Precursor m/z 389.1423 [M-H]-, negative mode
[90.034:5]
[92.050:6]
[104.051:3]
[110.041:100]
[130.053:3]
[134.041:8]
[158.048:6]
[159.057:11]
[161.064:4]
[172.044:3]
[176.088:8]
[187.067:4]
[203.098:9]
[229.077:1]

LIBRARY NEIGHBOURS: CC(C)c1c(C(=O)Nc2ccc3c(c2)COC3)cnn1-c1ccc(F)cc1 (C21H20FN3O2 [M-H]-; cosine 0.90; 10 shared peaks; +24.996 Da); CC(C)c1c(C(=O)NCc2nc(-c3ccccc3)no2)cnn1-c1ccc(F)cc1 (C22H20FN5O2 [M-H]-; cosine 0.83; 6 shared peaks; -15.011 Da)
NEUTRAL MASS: 390.1492
FORMULA: C22H19FN4O2
FRAGMENTS: 203.098 C12H12FN2-; 159.057 C9H7N2O-; 158.048 C9H6N2O-
SMILES: CC(C)c1c(C(=O)Nc2ccc(-c3cnco3)cc2)cnn1-c1ccc(F)cc1
INSTRUMENT: Bruker timsTOF Pro 2
COLLISION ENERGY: 60 eV
CCS: 202.7
